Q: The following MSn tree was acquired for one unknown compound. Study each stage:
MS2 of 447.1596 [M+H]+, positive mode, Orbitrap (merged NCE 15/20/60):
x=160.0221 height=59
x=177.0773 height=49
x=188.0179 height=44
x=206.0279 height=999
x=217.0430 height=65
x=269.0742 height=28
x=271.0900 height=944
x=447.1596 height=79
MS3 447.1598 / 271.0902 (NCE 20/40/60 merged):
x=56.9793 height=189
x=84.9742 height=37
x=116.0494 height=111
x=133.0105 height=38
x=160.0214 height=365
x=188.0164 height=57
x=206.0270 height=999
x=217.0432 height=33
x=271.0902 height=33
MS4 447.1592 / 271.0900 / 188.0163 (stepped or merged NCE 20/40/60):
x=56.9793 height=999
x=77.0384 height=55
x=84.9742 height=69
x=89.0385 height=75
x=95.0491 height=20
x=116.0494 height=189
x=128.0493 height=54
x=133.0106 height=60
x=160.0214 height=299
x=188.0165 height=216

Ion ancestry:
C23H23N6O2S+, minus C8H8N4O gives C15H15N2OS+, minus C5H9N gives C10H6NOS+
{"formula": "C23H22N6O2S", "smiles": "Cn1cc(-c2cnc(OC3CCN(C(=O)c4nc(-c5ccccc5)cs4)CC3)nc2)cn1", "name": "5-(1-methyl-1H-pyrazol-4-yl)-2-{[1-(4-phenyl-1,3-thiazole-2-carbonyl)piperidin-4-yl]oxy}pyrimidine"}
